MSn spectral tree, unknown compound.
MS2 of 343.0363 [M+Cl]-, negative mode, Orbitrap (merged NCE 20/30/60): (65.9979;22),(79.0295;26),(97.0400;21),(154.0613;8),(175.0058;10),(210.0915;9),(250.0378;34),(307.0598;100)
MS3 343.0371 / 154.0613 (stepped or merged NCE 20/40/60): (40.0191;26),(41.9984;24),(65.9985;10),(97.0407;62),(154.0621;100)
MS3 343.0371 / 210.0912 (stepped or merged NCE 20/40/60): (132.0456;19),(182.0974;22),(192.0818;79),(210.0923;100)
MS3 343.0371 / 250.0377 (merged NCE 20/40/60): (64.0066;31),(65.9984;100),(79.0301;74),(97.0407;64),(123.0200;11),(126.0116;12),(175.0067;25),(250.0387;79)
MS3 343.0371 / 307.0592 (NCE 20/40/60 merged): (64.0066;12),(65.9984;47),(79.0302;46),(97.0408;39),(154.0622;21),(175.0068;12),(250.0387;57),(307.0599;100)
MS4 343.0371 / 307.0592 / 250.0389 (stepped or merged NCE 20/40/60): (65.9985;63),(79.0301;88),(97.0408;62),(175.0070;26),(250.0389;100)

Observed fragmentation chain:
C13H13Cl2N4O3-, minus C7H5Cl2NO gives C6H8N3O2-
C13H13Cl2N4O3-, minus ClH gives C13H12ClN4O3-
formula	C13H13ClN4O3
smiles	n1(C)c(=O)cc(NC(=O)Nc2cccc(Cl)c2)n(C)c1=O
